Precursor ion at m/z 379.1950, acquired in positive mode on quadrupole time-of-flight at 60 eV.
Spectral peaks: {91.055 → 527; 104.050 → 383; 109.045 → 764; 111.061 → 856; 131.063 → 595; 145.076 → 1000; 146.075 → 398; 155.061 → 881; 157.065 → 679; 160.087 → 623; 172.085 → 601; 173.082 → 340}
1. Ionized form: [M+H]+
2. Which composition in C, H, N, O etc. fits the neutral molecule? C19H24F2N4O2
3. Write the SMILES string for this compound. c1nn(C)cc1Nc1cccc(NC(=O)C2(OC)CCC(C(F)F)CC2)c1
